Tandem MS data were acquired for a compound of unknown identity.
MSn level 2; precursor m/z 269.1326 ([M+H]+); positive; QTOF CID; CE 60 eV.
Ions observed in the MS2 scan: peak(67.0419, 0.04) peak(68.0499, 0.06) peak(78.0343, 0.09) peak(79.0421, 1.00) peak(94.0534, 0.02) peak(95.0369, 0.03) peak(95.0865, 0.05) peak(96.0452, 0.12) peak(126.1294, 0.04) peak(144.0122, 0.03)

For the [M+H]+ case the neutral comes to 269.1326 - 1.0073 = 268.1253 Da.
The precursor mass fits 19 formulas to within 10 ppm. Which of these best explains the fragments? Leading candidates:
C11H14F2N6 +1.9 ppm, 89%
C8H15F3N6O -2.3 ppm, 94%
C13H20N2O2S +2.9 ppm, 100%
C10H19ClF2N4 -4.9 ppm, 85%
C8H21ClN6S +6.1 ppm, 25%
Fragments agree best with C13H20N2O2S, which has 5 rings plus double bonds and a +2.9 ppm error.
Annotated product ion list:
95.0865 C7H11+, loss of C6H10N2O2S
79.0421 C5H5N+, loss of C8H16NO2S
78.0343 C5H4N+, loss of C8H17NO2S
68.0499 C4H6N+, loss of C9H15NO2S
67.0419 C4H5N+, loss of C9H16NO2S
Give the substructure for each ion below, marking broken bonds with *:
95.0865 *C1CCC(C)CC1
79.0421 *c1cccnc1
78.0343 *c1cccnc1
Assigned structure CC1CCC(N(C)S(=O)(=O)c2cccnc2)CC1; molecular formula C13H20N2O2S.
